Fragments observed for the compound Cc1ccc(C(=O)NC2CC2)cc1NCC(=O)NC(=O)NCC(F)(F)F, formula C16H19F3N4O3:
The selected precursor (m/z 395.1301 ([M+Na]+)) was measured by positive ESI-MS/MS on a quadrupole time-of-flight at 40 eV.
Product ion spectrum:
225.1003:100[C12H14N2NaO+] 270.1214:19[C13H17N3NaO2+] 296.0966:7 296.1058:3
Ion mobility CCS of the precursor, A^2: 186.6
